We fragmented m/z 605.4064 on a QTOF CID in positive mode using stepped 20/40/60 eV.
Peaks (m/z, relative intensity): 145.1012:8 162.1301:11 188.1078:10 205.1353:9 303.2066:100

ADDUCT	[2M+H]+
FORMULA	C18H26N2O2
GROUPS	alcohol; urea; benzene ring; pyrrolidine
NAME	3-benzyl-N-[(1r,4r)-4-hydroxycyclohexyl]pyrrolidine-1-carboxamide
SMILES	C1CC(NC(=O)N2CCC(Cc3ccccc3)C2)CCC1O
